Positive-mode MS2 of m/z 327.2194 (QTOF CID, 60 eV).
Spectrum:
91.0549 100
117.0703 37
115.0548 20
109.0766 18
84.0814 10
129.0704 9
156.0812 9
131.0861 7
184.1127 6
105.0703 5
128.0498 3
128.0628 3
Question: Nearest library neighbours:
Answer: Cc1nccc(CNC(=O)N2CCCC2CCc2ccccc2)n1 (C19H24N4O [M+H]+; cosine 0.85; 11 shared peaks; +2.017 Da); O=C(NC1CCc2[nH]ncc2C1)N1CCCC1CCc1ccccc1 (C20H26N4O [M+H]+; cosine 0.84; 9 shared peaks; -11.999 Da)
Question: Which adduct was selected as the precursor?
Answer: [M+H]+
Question: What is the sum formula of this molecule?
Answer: C19H26N4O
Question: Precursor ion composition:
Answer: C19H27N4O+
Question: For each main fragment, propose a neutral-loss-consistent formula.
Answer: 156.0812 C11H10N+; 131.0861 C10H11+; 129.0704 C10H9+; 117.0703 C9H9+; 115.0548 C9H7+; 109.0766 C6H9N2+; 91.0549 C7H7+; 84.0814 C5H10N+
Question: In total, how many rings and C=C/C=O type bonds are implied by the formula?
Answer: 9
Question: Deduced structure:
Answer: Cn1cc(CCNC(=O)N2CCCCC2Cc2ccccc2)cn1
